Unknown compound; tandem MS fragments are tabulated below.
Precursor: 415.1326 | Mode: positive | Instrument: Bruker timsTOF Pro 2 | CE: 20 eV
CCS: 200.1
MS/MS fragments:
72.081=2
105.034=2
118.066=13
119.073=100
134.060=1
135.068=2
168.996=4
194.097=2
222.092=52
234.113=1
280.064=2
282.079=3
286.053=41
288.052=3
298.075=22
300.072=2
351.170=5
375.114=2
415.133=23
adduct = [M+H]+
neutral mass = 414.1249
fragments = 298.075 C13H16NO5S+, 286.053 C15H12NO3S+, 168.996 C7H5O3S+, 119.073 C8H9N+, 118.066 C8H8N+
formula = C21H22N2O5S
smiles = O=C(OCC(=O)N1CCCC1)c1cccc(S(=O)(=O)N2CCc3ccccc32)c1
